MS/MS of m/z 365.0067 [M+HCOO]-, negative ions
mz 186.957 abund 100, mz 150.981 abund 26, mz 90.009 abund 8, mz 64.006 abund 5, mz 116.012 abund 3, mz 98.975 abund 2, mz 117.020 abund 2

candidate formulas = C10H10Cl2N4O4 (+1.8 ppm), C8H9ClN6O4S (-3.0 ppm), C10H9ClF4O5 (+3.2 ppm), C12F4N6O (+4.8 ppm); 51 CHNOPSFCl formulas within 5 ppm
formula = C10H10Cl2N4O4
smiles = OCC1OC(n2cnc3c(Cl)nc(Cl)nc32)C(O)C1O
name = 2,6-Dichloropurine riboside
instrument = Orbitrap ID-X, MSn scans merged into one pseudo-MS2
collision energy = stepped or merged NCE 15/20/40/60
